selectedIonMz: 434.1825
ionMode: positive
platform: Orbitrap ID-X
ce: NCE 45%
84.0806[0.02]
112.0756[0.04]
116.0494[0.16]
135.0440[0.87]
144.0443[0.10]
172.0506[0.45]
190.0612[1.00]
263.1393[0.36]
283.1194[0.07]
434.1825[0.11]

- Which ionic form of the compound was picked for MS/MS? [M+H]+
- Which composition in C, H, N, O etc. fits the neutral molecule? C23H23N5O4
- Are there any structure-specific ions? 135.0440 = methylenedioxybenzyl or methoxybenzoyl
- Functional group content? amide; benzene ring; pyridine; piperidine; pyrazole
- Please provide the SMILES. n1[nH]c(C(=O)N2CCCC(C(=O)NCc3ccc4c(c3)OCO4)C2)cc1-c1ccncc1
- Compound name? N-[(2H-1,3-BENZODIOXOL-5-YL)METHYL]-1-[5-(PYRIDIN-4-YL)-1H-PYRAZOLE-3-CARBONYL]PIPERIDINE-3-CARBOXAMIDE
